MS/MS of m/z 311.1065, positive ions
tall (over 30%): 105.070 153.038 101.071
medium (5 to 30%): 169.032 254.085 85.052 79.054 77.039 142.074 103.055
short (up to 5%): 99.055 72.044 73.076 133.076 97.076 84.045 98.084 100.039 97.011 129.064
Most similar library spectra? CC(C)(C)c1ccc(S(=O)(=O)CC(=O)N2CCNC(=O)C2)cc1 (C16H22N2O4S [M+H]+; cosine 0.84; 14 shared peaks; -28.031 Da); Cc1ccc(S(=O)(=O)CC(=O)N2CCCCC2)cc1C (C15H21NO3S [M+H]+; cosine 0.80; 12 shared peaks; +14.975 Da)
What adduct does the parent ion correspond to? [M+H]+
Candidate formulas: C14H18N2O4S (+1.6 ppm), C11H19FN2O5S (-2.1 ppm), C12H20F2N2OS2 (+2.3 ppm), C13H20ClFO5 (+2.9 ppm), C13H21Cl2FN2O (-7.3 ppm); 55 CHNOPSFCl formulas within 10 ppm
Top-ranked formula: C14H18N2O4S
Diagnostic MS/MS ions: 77.039 = phenyl
Any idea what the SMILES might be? c1(S(=O)(=O)CC(=O)N2CCNC(=O)C2)ccc(C)c(C)c1
MS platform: Bruker timsTOF Pro 2
CE: 40 eV
CCS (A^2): 171.2
